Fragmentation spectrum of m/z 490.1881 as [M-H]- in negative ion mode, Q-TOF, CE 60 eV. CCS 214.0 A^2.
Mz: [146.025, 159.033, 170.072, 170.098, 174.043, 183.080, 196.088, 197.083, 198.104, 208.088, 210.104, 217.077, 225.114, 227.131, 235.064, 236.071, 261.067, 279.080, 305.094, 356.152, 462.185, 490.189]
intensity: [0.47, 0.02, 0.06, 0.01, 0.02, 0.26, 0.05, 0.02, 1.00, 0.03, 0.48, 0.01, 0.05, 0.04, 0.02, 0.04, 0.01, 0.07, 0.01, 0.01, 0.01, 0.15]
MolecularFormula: C29H25N5O3. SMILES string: O=C(c1cccc(CN2C(=O)c3ccccc3C2=O)c1)N1CCC(c2nc(-c3ccccc3)n[nH]2)CC1.
